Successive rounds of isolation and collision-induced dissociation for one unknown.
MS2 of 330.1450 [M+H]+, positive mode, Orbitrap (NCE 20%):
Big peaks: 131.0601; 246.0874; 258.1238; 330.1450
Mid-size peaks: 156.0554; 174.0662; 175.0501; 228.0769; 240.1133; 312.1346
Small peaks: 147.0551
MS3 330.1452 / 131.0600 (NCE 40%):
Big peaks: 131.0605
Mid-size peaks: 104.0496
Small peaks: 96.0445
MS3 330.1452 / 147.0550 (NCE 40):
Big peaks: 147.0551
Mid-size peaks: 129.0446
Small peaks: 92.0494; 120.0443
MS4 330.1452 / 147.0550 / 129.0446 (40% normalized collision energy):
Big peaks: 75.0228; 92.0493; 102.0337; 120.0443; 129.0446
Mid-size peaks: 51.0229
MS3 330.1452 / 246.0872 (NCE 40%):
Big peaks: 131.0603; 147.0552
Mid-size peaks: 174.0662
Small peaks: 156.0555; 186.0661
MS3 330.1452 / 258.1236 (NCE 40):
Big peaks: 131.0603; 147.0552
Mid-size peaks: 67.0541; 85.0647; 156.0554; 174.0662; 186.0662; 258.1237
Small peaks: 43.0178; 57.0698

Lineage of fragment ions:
C17H20N3O4+, minus C9H13NO4 gives C8H7N2+
C17H20N3O4+, minus C5H8O gives C12H12N3O3+
C17H20N3O4+, minus C3H4O2 gives C14H16N3O2+
FORMULA: C17H19N3O4
SMILES: O=C(O)CCN(C(=O)c1nccc2cccnc12)C1CCOCC1
